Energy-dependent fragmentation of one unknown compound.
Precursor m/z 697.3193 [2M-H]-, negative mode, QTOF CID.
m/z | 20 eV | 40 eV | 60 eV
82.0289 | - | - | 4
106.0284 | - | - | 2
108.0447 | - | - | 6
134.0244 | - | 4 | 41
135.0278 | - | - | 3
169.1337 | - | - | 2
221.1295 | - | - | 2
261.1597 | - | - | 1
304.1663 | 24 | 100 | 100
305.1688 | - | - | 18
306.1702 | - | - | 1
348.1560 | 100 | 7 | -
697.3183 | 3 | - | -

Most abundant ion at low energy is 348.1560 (C17H22N3O5-); at high energy it is 304.1663 (C16H22N3O3-).
Q: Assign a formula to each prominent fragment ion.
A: 348.1560 C17H22N3O5-; 304.1663 C16H22N3O3-; 134.0244 C7H4NO2-
Q: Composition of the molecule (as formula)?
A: C17H23N3O5
Q: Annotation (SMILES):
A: CCCN1CCN(C(=O)c2cccn(CC(=O)O)c2=O)C(C)(C)C1=O
